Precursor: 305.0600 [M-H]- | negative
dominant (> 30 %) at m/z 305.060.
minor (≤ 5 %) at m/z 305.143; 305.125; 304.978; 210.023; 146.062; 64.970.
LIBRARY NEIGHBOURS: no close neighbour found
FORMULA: C14H14N2O4S
GROUPS: lactam, sulfonamide, benzene ring, furan
SMILES: O=C1CCc2cc(S(=O)(=O)NCc3ccco3)ccc2N1
INSTRUMENT: Orbitrap ID-X
COLLISION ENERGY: NCE 20%
